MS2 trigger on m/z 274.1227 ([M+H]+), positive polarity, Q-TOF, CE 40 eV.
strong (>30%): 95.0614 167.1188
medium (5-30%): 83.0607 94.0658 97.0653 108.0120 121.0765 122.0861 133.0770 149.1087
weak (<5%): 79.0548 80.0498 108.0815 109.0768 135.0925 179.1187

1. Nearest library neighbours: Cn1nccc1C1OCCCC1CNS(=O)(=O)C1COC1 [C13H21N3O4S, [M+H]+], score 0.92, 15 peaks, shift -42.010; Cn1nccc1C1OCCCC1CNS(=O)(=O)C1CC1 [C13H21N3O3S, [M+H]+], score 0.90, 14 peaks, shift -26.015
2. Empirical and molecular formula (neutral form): C11H19N3O3S
3. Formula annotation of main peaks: 167.1188 C9H15N2O+; 97.0653 C6H9O+; 95.0614 C5H7N2+
4. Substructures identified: sulfonamide, pyrazole
5. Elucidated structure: Cn1nccc1C1OCCCC1CNS(C)(=O)=O
6. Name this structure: N-{[(2R,3S)-2-(1-methyl-1H-pyrazol-5-yl)oxan-3-yl]methyl}methanesulfonamide
